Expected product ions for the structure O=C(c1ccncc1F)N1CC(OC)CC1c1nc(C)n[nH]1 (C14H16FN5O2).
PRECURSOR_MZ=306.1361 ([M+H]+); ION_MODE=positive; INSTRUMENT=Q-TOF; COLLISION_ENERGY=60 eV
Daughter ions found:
69.0145 5
76.0194 20
78.0350 7
93.0455 4
96.0253 100 C5H3FN+
110.0721 4
124.0200 80 C6H3FNO+
134.0723 20
